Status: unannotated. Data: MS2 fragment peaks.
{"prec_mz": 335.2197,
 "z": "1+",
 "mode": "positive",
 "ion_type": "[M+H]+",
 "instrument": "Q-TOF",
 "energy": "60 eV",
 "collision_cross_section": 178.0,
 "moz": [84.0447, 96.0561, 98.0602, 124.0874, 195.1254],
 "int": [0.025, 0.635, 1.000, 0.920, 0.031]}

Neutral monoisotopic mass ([M+H]+): 335.2197 - 1.0073 = 334.2124 Da
Accurate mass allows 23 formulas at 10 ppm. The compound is C16H26N6O2 (+2.1 ppm, 7 rings plus double bonds).
Main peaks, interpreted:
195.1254 C9H15N4O+, loss of C7H12N2O
124.0874 C6H10N3+, loss of C10H17N3O2
98.0602 C5H8NO+, loss of C11H19N5O
96.0561 C4H6N3+, loss of C12H21N3O2
Observed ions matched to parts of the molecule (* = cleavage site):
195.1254 *CN1CCOC(c2nncn2CC)C1
124.0874 *CC(*)c1nncn1CC
96.0561 *c1nncn1CC
The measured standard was N-(2-cyano-2-methylethyl)-N-ethyl-2-[2-(4-ethyl-4H-1,2,4-triazol-3-yl)morpholin-4-yl]acetamide (C16H26N6O2), SMILES CCN(CC(C)C#N)C(=O)CN1CCOC(c2nncn2CC)C1.
Similar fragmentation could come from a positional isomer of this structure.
